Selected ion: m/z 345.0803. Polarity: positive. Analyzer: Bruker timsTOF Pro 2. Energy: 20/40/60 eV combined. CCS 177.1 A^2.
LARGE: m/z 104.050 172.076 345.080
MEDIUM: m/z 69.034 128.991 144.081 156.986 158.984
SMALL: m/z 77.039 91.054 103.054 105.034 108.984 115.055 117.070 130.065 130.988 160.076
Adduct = [M+H]+
Neutral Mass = 344.0728
Precursor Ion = C18H15ClFN2O2+
Fragments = 156.986 C7H3ClFO+; 144.081 C10H10N+; 128.991 C6H3ClF+
Formula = C18H14ClFN2O2
Groups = amide; benzene ring; aryl fluoride; aryl chloride
Smiles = O=C(NCCc1coc(-c2ccccc2)n1)c1cccc(Cl)c1F
